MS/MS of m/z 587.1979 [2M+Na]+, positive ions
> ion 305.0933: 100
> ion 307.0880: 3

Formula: C13H18N2O3S. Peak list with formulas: 305.0933 C13H18N2NaO3S+. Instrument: Bruker timsTOF Pro 2. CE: 20/40/60 eV combined. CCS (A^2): 232.7.
